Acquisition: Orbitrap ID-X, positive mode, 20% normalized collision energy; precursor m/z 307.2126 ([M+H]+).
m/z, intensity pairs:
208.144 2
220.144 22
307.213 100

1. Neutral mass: 306.2056
2. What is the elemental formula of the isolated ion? C16H27N4O2+
3. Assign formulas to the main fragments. 220.144 C12H18N3O+
4. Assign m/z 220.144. C12H18N3O+
5. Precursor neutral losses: C4H9NO (morpholine) to 220.144
6. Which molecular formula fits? C16H26N4O2
7. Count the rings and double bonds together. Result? 6
8. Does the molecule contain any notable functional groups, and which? amide; tertiary amine; morpholine; imidazole
9. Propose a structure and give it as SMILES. C1c2[nH]c(C)nc2CCC1C(=O)NCCCN1CCOCC1
